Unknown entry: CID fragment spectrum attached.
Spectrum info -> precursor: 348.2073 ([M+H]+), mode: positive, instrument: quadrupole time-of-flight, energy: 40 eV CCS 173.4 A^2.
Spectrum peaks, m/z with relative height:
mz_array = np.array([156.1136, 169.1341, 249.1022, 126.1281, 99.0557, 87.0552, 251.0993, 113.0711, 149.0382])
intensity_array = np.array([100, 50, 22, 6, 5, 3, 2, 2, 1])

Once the [M+H]+ adduct is accounted for, M = 348.2073 - 1.0073 = 347.2000 Da.
Elemental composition C14H29N5O3S (+2.6 ppm, RDBE 3), picked from 28 formulas within 10 ppm.
Subformula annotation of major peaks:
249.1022 C8H17N4O3S+, loss of C6H13N
169.1341 C9H17N2O+, loss of C5H13N3O2S
156.1136 C7H14N3O+, loss of C7H16N2O2S
126.1281 C8H16N+, loss of C6H14N4O3S
99.0557 C4H7N2O+, loss of C10H23N3O2S
Product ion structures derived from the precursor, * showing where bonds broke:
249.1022 *CCNC(=O)N1CCN(S(=O)(=O)NC)CC1
169.1341 *C(=O)NCCN1CCC(C)CC1
156.1136 *CCNC(=O)N1CCN(*)CC1
126.1281 *CCN1CCC(C)CC1
Identified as CNS(=O)(=O)N1CCN(C(=O)NCCN2CCC(C)CC2)CC1 (molecular formula C14H29N5O3S).
